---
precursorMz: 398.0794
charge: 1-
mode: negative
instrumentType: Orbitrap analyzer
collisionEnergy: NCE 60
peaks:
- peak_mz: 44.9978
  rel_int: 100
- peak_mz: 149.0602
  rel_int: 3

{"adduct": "[M+HCOO]-", "candidate_formulas": "C8H16ClF4N7S (-0.2 ppm), C15H17Cl2N5O (+0.5 ppm), C9H21ClFN3O6S (-3.3 ppm); 54 CHNOPSFCl formulas within 5 ppm", "formula": "C15H17Cl2N5O", "smiles": "Clc1ccc2c(c1Cl)OCCCC2NCc1nnnn1C1CC1"}
